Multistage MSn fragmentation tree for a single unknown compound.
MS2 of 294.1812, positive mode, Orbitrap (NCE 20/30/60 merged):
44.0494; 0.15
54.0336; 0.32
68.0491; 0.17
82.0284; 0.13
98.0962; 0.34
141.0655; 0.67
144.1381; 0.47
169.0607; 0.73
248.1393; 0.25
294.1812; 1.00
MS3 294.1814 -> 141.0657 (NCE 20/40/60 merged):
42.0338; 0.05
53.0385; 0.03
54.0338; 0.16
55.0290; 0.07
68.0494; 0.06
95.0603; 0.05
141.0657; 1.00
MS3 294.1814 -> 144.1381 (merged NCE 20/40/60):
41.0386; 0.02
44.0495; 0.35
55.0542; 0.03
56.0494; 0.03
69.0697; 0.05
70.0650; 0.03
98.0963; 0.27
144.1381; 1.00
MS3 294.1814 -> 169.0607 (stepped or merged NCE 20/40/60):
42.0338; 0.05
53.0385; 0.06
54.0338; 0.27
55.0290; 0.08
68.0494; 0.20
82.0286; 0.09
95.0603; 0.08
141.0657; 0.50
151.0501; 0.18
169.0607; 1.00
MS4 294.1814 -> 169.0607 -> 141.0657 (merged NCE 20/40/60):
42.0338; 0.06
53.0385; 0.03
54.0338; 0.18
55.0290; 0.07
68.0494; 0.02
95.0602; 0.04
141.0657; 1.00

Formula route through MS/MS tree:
C15H24N3O3+ -(C7H6N2O2)-> C8H18NO+
{"adduct": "[M+H]+", "formula": "C15H23N3O3", "smiles": "CCOCC1CCCN(C(=O)c2nc(C)c(C)[nH]c2=O)C1"}
